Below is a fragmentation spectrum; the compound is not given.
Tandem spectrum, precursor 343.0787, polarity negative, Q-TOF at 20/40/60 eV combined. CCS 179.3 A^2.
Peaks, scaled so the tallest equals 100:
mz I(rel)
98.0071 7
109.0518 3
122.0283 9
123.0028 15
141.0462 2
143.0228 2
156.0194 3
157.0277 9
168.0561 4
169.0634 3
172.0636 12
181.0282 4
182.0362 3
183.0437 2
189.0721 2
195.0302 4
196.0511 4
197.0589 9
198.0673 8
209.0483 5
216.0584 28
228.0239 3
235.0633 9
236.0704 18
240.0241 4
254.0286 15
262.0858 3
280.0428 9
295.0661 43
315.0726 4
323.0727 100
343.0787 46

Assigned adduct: [M-H]-. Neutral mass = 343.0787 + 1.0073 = 344.0860 Da.
Even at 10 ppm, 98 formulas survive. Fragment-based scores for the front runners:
C10H16F3N4O4P -0.4 ppm, 75%
C9H12F4N6O4 +1.0 ppm, 67%
C15H13FN6OS +1.2 ppm, 77%
C11H18F2N2O6S +1.8 ppm, 70%
C14H15ClF2N4O2 +2.4 ppm, 62%
The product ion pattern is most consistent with C15H13FN6OS (mass error +1.2 ppm, RDBE 12).
Peak-by-peak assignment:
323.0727 C15H11N6OS-, loss of hydrogen fluoride (FH)
209.0483 C11H5N4O-, loss of C4H7FN2S
168.0561 C10H6N3-, loss of C5H6FN3OS
123.0028 C5H3N2S-, loss of C10H9FN4O
98.0071 C4H4NS-, loss of C11H8FN5O
Structural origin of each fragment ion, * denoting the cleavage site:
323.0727 *c1ccc(-n2nnnc2C2CC2)cc1NC(=O)c1cnc(C)s1
98.0071 *c1cnc(C)s1
Candidate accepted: Cc1ncc(C(=O)Nc2cc(-n3nnnc3C3CC3)ccc2F)s1, C15H13FN6OS.
